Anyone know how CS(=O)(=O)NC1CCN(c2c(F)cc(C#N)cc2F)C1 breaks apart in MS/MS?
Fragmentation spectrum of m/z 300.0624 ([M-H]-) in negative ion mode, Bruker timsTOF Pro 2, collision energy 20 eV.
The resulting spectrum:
mz,intensity,formula
202.079,100,C11H9FN3-
300.064,14,C12H12F2N3O2S-
280.057,10,C12H11FN3O2S-
174.048,8,C9H5FN3-
78.987,6,CH3O2S-
134.028,3,C4H8NO2S-
CCS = 167.2
